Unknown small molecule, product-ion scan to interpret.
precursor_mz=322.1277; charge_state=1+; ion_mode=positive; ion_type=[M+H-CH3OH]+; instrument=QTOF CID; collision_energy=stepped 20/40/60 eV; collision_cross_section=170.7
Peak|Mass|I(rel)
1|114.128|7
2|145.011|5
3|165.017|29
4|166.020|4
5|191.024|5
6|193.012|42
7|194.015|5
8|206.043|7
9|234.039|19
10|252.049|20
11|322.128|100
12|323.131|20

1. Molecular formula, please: C18H24FNO3S
2. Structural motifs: amide, alcohol, methoxy, benzene ring, thiophene, aryl fluoride
3. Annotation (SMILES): COCc1c(C(=O)N(CCO)CC(C)(C)C)sc2cccc(F)c12
